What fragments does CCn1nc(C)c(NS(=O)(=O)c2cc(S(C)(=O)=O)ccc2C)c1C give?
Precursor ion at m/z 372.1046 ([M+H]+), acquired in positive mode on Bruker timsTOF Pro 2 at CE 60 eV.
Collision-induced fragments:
mass/charge:
138.1029,124.0874,111.0792,110.0713,107.0604,98.0838,97.0762,83.0605,80.0497,71.0731,70.0650
Rel. Int.:
4,100,4,4,14,3,5,13,2,4,8
ion:
C7H12N3+,C6H10N3+,-,C5H8N3+,C6H7N2+,-,C5H9N2+,-,C5H6N+,-,-
